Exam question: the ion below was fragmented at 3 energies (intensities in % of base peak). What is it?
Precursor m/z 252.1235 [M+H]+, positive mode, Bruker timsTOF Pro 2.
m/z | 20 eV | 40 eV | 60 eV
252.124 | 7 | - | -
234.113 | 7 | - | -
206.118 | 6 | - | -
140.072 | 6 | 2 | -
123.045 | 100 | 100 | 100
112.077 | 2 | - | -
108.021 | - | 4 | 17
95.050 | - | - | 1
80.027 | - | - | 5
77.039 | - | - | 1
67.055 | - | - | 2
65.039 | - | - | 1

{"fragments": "123.045 C7H7O2+; 108.021 C6H4O2+", "formula": "C13H17NO4", "smiles": "CCc1ccc(C(=O)NC2CCC(C(=O)O)C2)o1"}
